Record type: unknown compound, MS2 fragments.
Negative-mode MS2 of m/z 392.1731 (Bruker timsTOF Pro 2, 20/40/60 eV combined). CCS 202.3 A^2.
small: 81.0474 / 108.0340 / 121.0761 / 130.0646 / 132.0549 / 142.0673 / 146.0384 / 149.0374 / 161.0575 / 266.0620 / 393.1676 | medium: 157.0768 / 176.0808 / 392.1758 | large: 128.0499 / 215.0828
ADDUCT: [M-H]-
NEUTRAL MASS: 393.1801
FORMULA: C21H23N5O3
RDBE: 13
SMILES: CCN1C(=O)COC(C(=O)NCc2cnc3ccccc3c2)C1c1cnn(C)c1
